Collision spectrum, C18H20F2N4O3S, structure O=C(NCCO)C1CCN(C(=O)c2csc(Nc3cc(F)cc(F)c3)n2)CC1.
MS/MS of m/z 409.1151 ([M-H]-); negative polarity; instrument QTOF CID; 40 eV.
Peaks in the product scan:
153.0268 / 71, 169.9880 / 6
171.1139 / 7, 211.0149 / 11
254.0201 / 8, 348.0612 / 14
409.1149 / 100
